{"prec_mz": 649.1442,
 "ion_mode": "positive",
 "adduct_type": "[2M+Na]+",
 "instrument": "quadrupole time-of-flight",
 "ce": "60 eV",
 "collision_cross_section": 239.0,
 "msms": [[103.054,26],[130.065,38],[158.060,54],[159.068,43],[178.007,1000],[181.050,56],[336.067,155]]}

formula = C17H15NO3S
name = 4-[(2-methoxybenzenesulfinyl)methyl]-2-phenyl-1,3-oxazole
smiles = o1cc(CS(=O)c2ccccc2OC)nc1-c1ccccc1
